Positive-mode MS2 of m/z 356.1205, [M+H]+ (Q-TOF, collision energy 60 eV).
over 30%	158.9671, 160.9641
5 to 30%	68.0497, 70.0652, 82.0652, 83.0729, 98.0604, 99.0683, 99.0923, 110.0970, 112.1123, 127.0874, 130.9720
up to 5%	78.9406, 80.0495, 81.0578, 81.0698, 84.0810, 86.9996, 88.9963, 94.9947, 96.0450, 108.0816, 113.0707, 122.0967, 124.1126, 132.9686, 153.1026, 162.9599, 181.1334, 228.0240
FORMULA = C16H22ClN3O2S
SMILES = Cc1csc(C(=O)NC2CCN(C3CCN(C)C3=O)CC2)c1Cl
